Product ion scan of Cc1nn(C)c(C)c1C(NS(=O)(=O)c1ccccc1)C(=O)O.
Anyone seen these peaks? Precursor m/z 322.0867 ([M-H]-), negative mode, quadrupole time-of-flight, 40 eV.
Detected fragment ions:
63.9627 : 3 [O2S-] | 77.0401 : 20 [C6H5-] | 92.0507 : 4 [C6H6N-] | 93.0348 : 7 | 141.0014 : 100 [C6H5O2S-] | 156.0126 : 21 [C6H6NO2S-]
CCS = 171.0
